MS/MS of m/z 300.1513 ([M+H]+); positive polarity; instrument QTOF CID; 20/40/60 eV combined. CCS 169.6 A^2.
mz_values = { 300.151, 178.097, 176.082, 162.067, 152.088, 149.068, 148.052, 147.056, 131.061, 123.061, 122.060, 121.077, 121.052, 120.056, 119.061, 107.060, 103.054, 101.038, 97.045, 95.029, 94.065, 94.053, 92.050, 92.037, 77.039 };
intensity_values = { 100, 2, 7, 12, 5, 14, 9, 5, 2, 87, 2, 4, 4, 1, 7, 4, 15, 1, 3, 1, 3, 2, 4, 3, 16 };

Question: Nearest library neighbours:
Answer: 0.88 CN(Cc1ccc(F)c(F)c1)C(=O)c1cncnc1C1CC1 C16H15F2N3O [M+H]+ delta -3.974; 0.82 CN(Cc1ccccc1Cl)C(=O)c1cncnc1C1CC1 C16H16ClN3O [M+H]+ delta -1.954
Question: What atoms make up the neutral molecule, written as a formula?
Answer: C17H18FN3O
Question: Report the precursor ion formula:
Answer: C17H19FN3O+
Question: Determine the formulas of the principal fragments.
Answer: 162.067 C8H8N3O+; 148.052 C7H6N3O+; 123.061 C8H8F+; 103.054 C8H7+; 77.039 C6H5+
Question: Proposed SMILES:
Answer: Cc1cc(F)ccc1CN(C)C(=O)c1cncnc1C1CC1
